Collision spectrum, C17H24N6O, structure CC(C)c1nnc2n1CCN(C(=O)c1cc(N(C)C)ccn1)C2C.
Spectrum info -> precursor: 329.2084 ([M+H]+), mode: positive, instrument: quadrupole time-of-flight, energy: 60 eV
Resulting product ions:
79.043, 104 (C5H5N+) / 80.050, 52 (C5H6N+) / 81.058, 49 (C5H7N+) / 92.050, 55 (C6H6N+) / 93.058, 82 / 94.066, 119 / 95.061, 35 (C5H7N2+) / 105.045, 41 (C6H5N2+) / 106.053, 229 (C6H6N2+) / 119.061, 34 (C7H7N2+) / 121.077, 999 (C7H9N2+) / 122.074, 271 / 138.104, 81 (C7H12N3+) / 139.087, 46 / 148.087, 63 (C8H10N3+) / 192.114, 30 (C10H14N3O+)
